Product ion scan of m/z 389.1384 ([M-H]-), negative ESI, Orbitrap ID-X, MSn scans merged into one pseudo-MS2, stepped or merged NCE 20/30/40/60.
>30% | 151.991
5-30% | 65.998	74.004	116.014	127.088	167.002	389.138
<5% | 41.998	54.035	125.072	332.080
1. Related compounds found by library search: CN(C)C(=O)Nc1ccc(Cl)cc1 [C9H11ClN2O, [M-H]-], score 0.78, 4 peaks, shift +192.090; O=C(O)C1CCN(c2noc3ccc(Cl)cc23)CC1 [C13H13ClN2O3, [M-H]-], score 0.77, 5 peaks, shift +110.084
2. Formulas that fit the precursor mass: C19H23ClN4O3 (-0.5 ppm), C14H32Cl2N4S2 (+2.9 ppm), C15H24FN4O5P (-3.0 ppm), C12H20ClFN10O2 (+3.5 ppm); 68 CHNOPSFCl formulas within 5 ppm
3. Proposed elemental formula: C19H23ClN4O3
4. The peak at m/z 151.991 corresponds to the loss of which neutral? C12H19N3O2
5. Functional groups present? amide, benzene ring, piperidine, aryl chloride
6. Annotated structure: CN(CC(=O)NC1CC1)C(=O)C1CCN(c2noc3ccc(Cl)cc23)CC1
